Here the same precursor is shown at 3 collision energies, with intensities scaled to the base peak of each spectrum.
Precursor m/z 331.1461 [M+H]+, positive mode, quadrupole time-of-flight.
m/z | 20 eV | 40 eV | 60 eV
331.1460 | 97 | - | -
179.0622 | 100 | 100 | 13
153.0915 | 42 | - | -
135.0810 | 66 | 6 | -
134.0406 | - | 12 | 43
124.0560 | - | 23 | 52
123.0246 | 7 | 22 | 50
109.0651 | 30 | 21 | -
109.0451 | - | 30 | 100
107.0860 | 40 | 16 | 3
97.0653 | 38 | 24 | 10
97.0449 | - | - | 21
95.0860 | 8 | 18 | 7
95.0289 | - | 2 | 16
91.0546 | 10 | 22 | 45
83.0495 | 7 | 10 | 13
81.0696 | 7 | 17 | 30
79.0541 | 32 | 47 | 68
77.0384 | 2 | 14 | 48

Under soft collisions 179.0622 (C9H8FN2O+) leads; under hard collisions 109.0451 (C7H6F+) leads.
Fragments: 179.0622 C9H8FN2O+; 153.0915 C9H13O2+; 134.0406 C8H5FN+; 109.0651 C7H9O+; 109.0451 C7H6F+; 107.0860 C8H11+; 97.0653 C6H9O+; 97.0449 C6H6F+
Formula: C18H19FN2O3
Smiles: c1(-c2cc(NC(=O)C3CC3C3CCOCC3)no2)ccccc1F
